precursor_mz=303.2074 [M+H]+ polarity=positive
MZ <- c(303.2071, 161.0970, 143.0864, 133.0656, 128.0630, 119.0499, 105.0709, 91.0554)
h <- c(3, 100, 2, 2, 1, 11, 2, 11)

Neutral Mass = 302.1994
Formula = C18H26N2O2
Fragments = 161.0970 C11H13O+, 119.0499 C8H7O+, 91.0554 C7H7+
Diagnostic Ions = 91.0554 = benzyl/tropylium
Smiles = CC(=O)NC1CCCN(Cc2ccc3c(c2)CC(C)(C)O3)C1
Instrument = Bruker timsTOF Pro 2
Collision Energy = stepped 20/40/60 eV
Ccs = 178.9
